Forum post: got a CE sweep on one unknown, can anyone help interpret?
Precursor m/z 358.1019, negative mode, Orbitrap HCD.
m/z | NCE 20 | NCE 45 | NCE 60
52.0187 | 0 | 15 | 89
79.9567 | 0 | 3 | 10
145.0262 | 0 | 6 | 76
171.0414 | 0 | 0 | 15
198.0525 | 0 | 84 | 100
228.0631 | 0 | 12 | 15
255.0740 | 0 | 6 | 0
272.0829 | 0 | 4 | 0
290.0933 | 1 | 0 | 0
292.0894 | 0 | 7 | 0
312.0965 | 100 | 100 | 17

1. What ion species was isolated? [M+HCOO]-
2. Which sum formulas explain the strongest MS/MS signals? 312.0965 C14H13F3N3O2-
3. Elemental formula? C14H14F3N3O2
4. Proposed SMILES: Cn1c(NCc2cccc(C(F)(F)F)c2)cc(=O)n(C)c1=O
